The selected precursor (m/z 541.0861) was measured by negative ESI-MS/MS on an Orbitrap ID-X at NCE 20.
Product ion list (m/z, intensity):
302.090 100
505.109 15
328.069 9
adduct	[M+Cl]-
formula	C24H16F6N4O2
precursor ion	C24H16ClF6N4O2-
fragments	505.109 C24H15F6N4O2-; 302.090 C16H11F3N3-
class	Phenylpropanoids and polyketides > Stilbenes
smiles	c1(NC(=O)NN=C(Cc2ccc(C#N)cc2)c2cccc(C(F)(F)F)c2)ccc(OC(F)(F)F)cc1
name	Metaflumizone
